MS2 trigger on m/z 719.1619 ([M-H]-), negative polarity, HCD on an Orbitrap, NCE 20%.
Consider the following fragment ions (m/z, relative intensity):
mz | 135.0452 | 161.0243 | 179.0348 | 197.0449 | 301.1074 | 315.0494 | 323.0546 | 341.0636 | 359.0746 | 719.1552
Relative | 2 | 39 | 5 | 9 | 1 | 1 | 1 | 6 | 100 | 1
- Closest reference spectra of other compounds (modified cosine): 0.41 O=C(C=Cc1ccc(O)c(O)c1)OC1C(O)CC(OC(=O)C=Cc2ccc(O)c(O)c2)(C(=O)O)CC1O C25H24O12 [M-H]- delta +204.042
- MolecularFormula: C36H32O16
- Ion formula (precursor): C36H31O16-
- Compound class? Cyclobutane lignans
- State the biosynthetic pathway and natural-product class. Shikimates and Phenylpropanoids > Lignans > Neolignans
- Library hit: Sagerinic acid
- Structural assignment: O=C(O)C(Cc1ccc(O)c(O)c1)OC(=O)C1C(C(=O)OC(Cc2ccc(O)c(O)c2)C(=O)O)C(c2ccc(O)c(O)c2)C1c1ccc(O)c(O)c1
- In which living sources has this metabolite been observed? Salvia officinalis
